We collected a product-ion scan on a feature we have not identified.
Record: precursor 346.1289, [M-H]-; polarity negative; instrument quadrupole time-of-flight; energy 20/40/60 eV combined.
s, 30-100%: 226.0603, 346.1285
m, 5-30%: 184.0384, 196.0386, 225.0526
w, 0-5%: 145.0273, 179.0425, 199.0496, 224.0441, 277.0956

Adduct [M-H]- -> M = 346.1289 + 1.0073 = 347.1362 Da
Mass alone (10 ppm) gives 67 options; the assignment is C17H16F3N5, error +1.1 ppm, RDBE 11.
Explained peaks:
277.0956 C15H12F3N2-, loss of C2H3N3
226.0603 C10H7F3N3-, loss of C7H8N2
224.0441 C10H5F3N3-, loss of C7H10N2
184.0384 C9H5F3N-, loss of C8H10N4
Identified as [(2-methylpyridin-3-yl)methyl][(4H-1,2,4-triazol-3-yl)[3-(trifluoromethyl)phenyl]methyl]amine (C17H16F3N5); SMILES: Cc1ncccc1CNC(c1cccc(C(F)(F)F)c1)c1nnc[nH]1
